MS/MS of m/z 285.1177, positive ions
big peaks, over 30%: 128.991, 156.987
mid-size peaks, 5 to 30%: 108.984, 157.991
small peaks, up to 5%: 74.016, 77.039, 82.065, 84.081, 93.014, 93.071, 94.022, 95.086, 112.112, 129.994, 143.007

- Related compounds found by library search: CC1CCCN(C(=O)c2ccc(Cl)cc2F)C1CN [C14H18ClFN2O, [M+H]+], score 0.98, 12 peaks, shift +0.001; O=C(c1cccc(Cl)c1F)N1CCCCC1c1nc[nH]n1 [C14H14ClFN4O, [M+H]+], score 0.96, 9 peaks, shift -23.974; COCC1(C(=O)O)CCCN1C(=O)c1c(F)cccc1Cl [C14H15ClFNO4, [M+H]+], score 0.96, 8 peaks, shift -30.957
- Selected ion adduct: [M+H]+
- MolecularFormula: C14H18ClFN2O
- Molecular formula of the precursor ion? C14H19ClFN2O+
- Which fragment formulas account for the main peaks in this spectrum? 156.987 C7H3ClFO+, 128.991 C6H3ClF+, 108.984 C6H2Cl+
- Which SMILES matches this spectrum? CC(N)C1CCCCN1C(=O)c1ccc(Cl)cc1F
- Name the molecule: 1-[1-(4-chloro-2-fluorobenzoyl)piperidin-2-yl]ethan-1-amine
- Instrument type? Bruker timsTOF Pro 2
- Collision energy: 60 eV
